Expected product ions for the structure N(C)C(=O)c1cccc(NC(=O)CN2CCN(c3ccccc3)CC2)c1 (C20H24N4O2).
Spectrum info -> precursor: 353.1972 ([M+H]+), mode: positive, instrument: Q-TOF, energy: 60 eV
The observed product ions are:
160.100 0.43; 145.077 0.10; 132.082 0.70; 120.082 0.13; 117.057 0.11; 104.050 1.00; 77.039 0.40; 70.066 0.34
Ion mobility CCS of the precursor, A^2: 189.5
